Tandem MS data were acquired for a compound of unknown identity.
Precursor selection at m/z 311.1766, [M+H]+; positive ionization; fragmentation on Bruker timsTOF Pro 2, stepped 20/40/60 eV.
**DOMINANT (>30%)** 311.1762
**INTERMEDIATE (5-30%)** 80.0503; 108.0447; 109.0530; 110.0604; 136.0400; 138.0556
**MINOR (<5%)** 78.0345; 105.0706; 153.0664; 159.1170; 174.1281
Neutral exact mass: 310.1681. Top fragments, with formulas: 174.1281 C12H16N+; 138.0556 C7H8NO2+; 136.0400 C7H6NO2+; 110.0604 C6H8NO+; 109.0530 C6H7NO+; 108.0447 C6H6NO+; 105.0706 C8H9+; 80.0503 C5H6N+. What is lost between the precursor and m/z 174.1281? C7H7NO2. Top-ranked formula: C19H22N2O2. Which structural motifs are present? amide; benzene ring; pyridine; pyrrolidine. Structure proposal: Cc1ccccc1C1CC(C)N(C(=O)c2ccn(C)c(=O)c2)C1.
